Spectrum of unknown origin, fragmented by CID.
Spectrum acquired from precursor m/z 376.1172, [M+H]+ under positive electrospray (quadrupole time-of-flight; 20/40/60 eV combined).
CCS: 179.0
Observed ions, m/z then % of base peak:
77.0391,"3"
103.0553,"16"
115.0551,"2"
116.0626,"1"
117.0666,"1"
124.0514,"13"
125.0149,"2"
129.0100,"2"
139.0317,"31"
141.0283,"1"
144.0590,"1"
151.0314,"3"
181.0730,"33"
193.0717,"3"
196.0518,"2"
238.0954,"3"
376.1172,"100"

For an [M+H]+ ion, the uncharged species has mass 376.1172 - 1.0073 = 375.1099 Da.
Mass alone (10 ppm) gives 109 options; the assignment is C17H18ClN5O3, error +0.3 ppm, RDBE 11.
Annotated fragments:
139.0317 C8H8Cl+, loss of C9H11N5O3
103.0553 C8H7+, loss of C9H12ClN5O3
With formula C17H18ClN5O3, the structure that explains the spectrum is n1(CC(=O)NC(C)c2cccc(Cl)c2)cnc2c1c(=O)n(C)c(=O)n2C.
